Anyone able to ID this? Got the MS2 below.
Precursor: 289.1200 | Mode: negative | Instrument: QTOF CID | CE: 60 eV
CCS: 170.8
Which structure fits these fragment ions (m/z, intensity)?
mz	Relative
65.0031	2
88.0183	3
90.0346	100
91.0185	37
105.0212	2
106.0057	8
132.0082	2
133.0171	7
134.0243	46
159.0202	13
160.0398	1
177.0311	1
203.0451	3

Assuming [M-H]-, subtracting the adduct gives 289.1200 + 1.0073 = 290.1273 Da for the neutral.
Even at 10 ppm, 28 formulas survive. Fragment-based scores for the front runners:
C8H18N8O2S -0.2 ppm, 99%
C15H18N2O4 +2.1 ppm, 100%
C8H15FN8O3 +7.5 ppm, 99%
C15H18N2O4 was retained as the molecular formula: +2.1 ppm, RDBE 8, best fragment agreement.
How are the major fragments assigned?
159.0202 C8H3N2O2-, loss of C7H14O2
134.0243 C7H4NO2-, loss of C8H13NO2
133.0171 C7H3NO2-, loss of C8H14NO2
91.0185 C6H3O-, loss of C9H14N2O3
90.0346 C6H4N-, loss of C9H13NO4
Best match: CCOC1CCCC1NC(=O)c1cccc2oc(=O)[nH]c12 [C15H18N2O4]
